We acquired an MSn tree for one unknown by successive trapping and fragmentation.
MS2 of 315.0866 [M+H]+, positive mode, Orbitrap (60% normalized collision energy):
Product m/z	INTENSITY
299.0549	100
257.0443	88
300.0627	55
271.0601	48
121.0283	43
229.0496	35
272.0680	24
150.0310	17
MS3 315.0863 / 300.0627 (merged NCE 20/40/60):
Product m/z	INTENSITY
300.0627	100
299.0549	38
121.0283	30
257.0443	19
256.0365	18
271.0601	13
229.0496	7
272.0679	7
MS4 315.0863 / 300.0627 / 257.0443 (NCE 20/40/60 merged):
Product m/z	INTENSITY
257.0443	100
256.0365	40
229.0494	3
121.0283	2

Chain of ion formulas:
C17H15O6+, minus CH3 gives C16H12O6+, minus C2H3O gives C14H9O5+
Question: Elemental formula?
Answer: C17H14O6
Question: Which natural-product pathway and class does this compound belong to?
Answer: Shikimates and Phenylpropanoids; Flavonoids; Flavonols
Question: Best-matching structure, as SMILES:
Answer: COc1cc(O)c2c(=O)c(OC)c(-c3ccc(O)cc3)oc2c1
Question: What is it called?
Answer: Kumatakenin
Question: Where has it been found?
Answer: Glycyrrhiza glabra, Chiliadenus iphionoides, Glycyrrhiza aspera, Cistus laurifolius, among others
